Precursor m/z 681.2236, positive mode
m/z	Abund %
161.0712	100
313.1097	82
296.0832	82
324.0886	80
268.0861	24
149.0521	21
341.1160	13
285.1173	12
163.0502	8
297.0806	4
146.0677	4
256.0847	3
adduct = [2M+H]+
formula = C16H13FN6O2
fragments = 341.1160 C16H14FN6O2+; 324.0886 C16H11FN5O2+; 163.0502 C8H7N2O2+; 161.0712 C9H9N2O+
smiles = c1cc(F)cc(-c2nnn(CC(=O)Nc3ccc(C(N)=O)cc3)n2)c1
instrument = Bruker timsTOF Pro 2
collision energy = 40 eV
ccs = 245.7
